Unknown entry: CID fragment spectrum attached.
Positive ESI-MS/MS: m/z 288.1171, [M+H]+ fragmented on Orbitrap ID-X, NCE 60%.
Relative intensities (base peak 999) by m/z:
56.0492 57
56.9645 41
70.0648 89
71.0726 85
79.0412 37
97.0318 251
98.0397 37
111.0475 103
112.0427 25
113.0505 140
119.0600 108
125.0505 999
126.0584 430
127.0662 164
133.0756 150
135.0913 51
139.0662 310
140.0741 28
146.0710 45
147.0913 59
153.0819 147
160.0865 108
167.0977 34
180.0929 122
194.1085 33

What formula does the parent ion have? C12H19FN3O2S+. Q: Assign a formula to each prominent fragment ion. 153.0819 C8H10FN2+, 139.0662 C7H8FN2+, 133.0756 C8H9N2+, 127.0662 C6H8FN2+, 125.0505 C6H6FN2+. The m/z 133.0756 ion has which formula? C8H9N2+. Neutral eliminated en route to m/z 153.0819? C4H9NO2S. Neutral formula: C12H18FN3O2S. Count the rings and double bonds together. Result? 5. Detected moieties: sulfonamide, pyridine, piperazine, aryl fluoride. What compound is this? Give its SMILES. CCS(=O)(=O)N1CCN(c2ccncc2F)C(C)C1.
